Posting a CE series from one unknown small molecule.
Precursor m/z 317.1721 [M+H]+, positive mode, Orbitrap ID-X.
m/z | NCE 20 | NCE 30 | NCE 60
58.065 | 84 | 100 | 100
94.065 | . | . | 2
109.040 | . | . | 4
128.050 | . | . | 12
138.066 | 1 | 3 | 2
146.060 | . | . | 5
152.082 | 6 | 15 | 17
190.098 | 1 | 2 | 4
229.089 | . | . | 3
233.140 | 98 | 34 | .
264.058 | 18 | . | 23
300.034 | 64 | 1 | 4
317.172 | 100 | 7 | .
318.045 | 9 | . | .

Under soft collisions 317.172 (C15H21N6O2+) leads; under hard collisions 58.065 (C3H8N+) leads.
Provide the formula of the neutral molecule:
C15H20N6O2
Can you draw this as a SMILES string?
COc1ccnc(N2CC3CN(Cc4nc(C)no4)CC3C2)n1
